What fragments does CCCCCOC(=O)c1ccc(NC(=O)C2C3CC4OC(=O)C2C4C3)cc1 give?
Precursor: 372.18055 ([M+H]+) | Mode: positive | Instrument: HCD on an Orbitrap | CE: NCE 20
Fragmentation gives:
> 30 %: 208.13335 [C12H18NO2+] 120.04423 [C7H6NO+] 138.05486 [C7H8NO2+] 183.06523 302.10275 [C16H16NO5+] 93.06966 [C7H9+]
5–30 %: 372.18079 [C21H26NO5+] 354.17023 [C21H24NO4+] 306.13394 284.09259 [C16H14NO4+]
≤ 5 %: 288.12335 [C16H18NO4+] 233.09595 165.05458 [C9H9O3+]
